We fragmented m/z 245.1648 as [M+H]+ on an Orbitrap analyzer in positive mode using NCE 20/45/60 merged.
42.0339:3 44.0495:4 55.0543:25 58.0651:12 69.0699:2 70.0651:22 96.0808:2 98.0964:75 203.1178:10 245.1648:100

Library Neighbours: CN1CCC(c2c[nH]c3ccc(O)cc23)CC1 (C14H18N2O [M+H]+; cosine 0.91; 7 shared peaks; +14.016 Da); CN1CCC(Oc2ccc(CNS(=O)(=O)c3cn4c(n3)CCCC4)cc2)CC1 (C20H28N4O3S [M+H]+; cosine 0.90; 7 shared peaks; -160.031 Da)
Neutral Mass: 244.1576
Formula: C15H20N2O
Class: Alkaloids and derivatives > Lupin alkaloids
Smiles: C=CCCN1CC2CC(C1)c1cccc(=O)n1C2
Name: Rhombifoline
Reported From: Sophora microphylla, Sophora franchetiana and others
